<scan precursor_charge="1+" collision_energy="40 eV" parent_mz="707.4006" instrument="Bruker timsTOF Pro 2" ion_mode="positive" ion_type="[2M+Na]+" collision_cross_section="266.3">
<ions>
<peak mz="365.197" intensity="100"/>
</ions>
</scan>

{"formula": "C19H26N4O2"}
